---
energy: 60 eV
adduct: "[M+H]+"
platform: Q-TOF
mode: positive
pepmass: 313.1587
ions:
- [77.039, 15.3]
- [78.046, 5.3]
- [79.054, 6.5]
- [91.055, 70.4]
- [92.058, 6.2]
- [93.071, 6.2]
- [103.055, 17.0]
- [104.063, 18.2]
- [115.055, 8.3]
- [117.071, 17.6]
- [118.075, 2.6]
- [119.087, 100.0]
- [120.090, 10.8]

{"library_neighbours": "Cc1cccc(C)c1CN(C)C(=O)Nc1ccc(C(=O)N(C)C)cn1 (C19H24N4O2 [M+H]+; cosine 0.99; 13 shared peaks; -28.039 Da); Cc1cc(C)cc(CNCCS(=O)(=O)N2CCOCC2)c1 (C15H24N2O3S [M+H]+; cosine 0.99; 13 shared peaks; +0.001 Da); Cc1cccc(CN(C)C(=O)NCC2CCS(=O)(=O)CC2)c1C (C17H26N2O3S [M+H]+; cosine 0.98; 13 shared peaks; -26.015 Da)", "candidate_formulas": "C15H24N2O3S (+2.1 ppm), C14H29ClO3S (-3.7 ppm), C16H17FN6 (+5.0 ppm), C15H27ClF2S (+7.7 ppm); 35 CHNOPSFCl formulas within 10 ppm", "formula": "C15H24N2O3S", "precursor_ion": "C15H25N2O3S+", "fragments": "119.087 C9H11+; 117.071 C9H9+; 115.055 C9H7+; 104.063 C8H8+; 103.055 C8H7+; 93.071 C7H9+; 91.055 C7H7+; 77.039 C6H5+", "smiles": "Cc1cccc(CNCCS(=O)(=O)N2CCOCC2)c1C"}
